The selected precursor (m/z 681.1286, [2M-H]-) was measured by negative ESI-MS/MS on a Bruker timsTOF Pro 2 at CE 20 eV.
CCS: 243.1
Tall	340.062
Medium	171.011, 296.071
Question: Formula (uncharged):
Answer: C13H15N3O6S
Question: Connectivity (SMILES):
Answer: COc1cc(S(=O)(=O)NCCc2nc(C)no2)ccc1C(=O)O
